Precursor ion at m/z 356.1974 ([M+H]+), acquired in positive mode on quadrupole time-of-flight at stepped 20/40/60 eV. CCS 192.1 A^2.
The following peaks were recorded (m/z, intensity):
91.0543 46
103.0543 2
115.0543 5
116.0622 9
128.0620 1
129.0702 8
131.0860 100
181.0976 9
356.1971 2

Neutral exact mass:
355.1896
Precursor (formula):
C20H26N3O3+
What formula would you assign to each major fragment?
131.0860 C10H11+, 116.0622 C9H8+, 91.0543 C7H7+
What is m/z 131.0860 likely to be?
C10H11+
Neutral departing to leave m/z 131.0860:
C10H15N3O3
Which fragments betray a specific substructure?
91.0543 = benzyl/tropylium
Provide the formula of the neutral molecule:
C20H25N3O3
How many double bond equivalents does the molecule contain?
10
Detected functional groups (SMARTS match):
amide, imide, tertiary amine, benzene ring, pyrrolidine
Structure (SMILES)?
CC12CN(CC(=O)NC(c3ccccc3)C3CC3)CC1(C)C(=O)NC2=O
Which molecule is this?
2-{3a,6a-dimethyl-4,6-dioxo-octahydropyrrolo[3,4-c]pyrrol-2-yl}-N-[cyclopropyl(phenyl)methyl]acetamide
